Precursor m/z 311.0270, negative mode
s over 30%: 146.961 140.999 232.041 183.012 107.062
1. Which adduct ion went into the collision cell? [M-H]-
2. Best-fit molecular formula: C13H13ClN2O3S
3. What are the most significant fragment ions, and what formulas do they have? 107.062 C6H7N2-
4. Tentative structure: Cc1cccc(NS(=O)(=O)c2ccc(Cl)c(OC)c2)n1
5. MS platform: Orbitrap ID-X
6. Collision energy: NCE 60
